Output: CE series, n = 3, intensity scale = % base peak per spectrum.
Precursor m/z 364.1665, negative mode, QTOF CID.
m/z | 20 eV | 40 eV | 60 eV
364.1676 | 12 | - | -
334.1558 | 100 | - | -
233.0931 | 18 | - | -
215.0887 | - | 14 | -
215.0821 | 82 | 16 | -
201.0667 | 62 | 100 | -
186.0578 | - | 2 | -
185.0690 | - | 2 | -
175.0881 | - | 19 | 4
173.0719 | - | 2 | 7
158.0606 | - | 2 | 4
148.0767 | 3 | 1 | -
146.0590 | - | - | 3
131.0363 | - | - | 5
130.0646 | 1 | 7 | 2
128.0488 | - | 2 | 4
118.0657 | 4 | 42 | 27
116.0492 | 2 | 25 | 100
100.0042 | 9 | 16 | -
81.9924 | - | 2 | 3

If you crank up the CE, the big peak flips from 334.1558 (C20H20N3O2-) to 116.0492 (C8H6N-).
{"adduct": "[M-H]-", "fragments": "334.1558 C20H20N3O2-, 233.0931 C12H13N2O3-, 215.0821 C12H11N2O2-, 201.0667 C11H9N2O2-, 175.0881 C10H11N2O-, 118.0657 C8H8N-, 116.0492 C8H6N-", "formula": "C21H23N3O3", "smiles": "O=C(NCC(=O)N1CC(CO)c2ccccc21)N1CCc2ccccc2C1", "name": "N-{2-[3-(hydroxymethyl)-2,3-dihydro-1H-indol-1-yl]-2-oxoethyl}-1,2,3,4-tetrahydroisoquinoline-2-carboxamide"}
